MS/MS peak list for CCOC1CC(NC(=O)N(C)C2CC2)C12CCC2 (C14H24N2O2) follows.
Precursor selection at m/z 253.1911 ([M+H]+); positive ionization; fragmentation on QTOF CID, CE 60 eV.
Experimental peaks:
72.0807 100
77.0387 87
91.0541 62
80.0501 11
70.0646 9
78.0462 6
65.0399 5
79.0555 3
81.0697 3
136.0657 3
106.0633 2
67.0562 2
